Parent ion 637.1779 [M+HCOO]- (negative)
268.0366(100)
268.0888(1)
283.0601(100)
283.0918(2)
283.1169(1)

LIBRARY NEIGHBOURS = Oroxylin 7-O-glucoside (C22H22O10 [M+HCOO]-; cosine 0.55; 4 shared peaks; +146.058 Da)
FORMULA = C28H32O14
PRECURSOR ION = C29H33O16-
CLASS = Phenylpropanoids and polyketides > Flavonoids
GROUPS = phenol; alcohol; methoxy; glycoside; benzene ring
SMILES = C1(O)C(OCC2OC(Oc3cc(O)c4c(=O)cc(-c5ccc(OC)cc5)oc4c3)C(O)C(O)C2O)OC(C)C(O)C1O
NAME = Linarin
REPORTED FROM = Buddleja officinalis, Cirsium japonicum, Chrysanthemum x morifolium, Buddleja globosa, among others
INSTRUMENT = Orbitrap ID-X
COLLISION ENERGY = NCE 60%
